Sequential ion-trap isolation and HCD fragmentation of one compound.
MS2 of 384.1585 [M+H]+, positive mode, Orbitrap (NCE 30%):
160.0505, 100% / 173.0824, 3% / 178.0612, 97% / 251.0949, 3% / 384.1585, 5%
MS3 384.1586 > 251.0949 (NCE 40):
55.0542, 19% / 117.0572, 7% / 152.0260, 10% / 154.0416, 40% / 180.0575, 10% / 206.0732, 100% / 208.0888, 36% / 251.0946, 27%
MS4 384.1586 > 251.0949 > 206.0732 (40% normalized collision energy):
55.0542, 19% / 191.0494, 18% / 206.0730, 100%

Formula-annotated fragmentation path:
C20H23ClN5O+ -(C7H7N3)-> C13H16ClN2O+ -(CH3NO)-> C12H13ClN+
Question: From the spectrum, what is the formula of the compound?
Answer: C20H22ClN5O
Question: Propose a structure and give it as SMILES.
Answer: Cc1ccc(Cl)cc1N1CCC(CNC(=O)c2c(C)nn3cccnc23)C1
